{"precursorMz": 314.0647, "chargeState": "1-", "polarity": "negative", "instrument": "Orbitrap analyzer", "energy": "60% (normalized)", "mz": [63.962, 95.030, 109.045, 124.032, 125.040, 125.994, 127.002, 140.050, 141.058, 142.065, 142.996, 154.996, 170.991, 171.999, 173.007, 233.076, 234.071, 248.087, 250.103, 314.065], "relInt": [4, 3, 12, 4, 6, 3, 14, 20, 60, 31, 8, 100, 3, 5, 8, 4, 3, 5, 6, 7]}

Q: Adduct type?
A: [M-H]-
Q: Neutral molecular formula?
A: C17H14FNO2S
Q: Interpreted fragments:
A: 142.065 C10H8N-, 141.058 C10H7N-, 140.050 C10H6N-, 127.002 C6H4FS-, 125.994 C6H3FS-, 109.045 C7H6F-, 95.030 C6H4F-, 63.962 O2S-
Q: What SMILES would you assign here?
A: Cc1cc(F)ccc1S(=O)(=O)Nc1cccc2ccccc12
